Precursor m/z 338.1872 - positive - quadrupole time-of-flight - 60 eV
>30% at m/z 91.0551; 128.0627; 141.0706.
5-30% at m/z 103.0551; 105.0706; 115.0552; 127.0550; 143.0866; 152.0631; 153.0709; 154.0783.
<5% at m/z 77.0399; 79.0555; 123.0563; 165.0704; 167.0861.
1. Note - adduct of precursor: [M+H]+
2. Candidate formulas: C15H26F3N3S (-0.1 ppm), C20H23N3O2 (+2.7 ppm), C15H21F2N7 (-8.1 ppm); 30 CHNOPSFCl formulas within 10 ppm
3. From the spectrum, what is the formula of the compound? C20H23N3O2
4. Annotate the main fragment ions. 154.0783 C12H10+, 141.0706 C11H9+, 128.0627 C10H8+, 105.0706 C8H9+, 91.0551 C7H7+
5. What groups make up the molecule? urea, benzene ring, pyrrolidine
6. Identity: N-(5-ethyl-3-methyl-1,2-oxazol-4-yl)-3-phenyl-8-azabicyclo[3.2.1]oct-2-ene-8-carboxamide
7. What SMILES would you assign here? CCc1onc(C)c1NC(=O)N1C2C=C(c3ccccc3)CC1CC2
